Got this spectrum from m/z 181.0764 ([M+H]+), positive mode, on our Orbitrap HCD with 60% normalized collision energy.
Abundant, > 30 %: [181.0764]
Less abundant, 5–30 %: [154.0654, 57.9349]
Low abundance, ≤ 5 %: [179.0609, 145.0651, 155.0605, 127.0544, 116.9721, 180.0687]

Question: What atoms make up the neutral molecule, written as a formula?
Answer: C12H8N2
Question: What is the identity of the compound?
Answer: 1,10-phenanthroline
Question: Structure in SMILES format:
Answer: c1cnc2c(c1)ccc1cccnc12
